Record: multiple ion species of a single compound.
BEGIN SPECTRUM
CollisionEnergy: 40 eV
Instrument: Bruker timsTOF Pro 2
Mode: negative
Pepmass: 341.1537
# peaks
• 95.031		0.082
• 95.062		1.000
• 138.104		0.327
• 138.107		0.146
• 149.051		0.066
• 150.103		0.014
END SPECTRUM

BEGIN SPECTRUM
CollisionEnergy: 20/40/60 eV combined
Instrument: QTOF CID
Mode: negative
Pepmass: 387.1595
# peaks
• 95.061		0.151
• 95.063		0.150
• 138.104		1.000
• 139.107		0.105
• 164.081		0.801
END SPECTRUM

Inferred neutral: 342.1610 from 341.1537 as [M-H]-; 342.1613 from 387.1595 as [M+HCOO]-
1. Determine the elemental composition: C17H19FN6O
2. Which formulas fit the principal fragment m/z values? from the [M-H]- precursor, 138.104 C7H12N3-, 95.062 C5H7N2-, 95.031 C6H4F-
3. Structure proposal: Cc1cc(CC(C)NC(=O)Nc2cnn(-c3ccccc3F)c2)n[nH]1
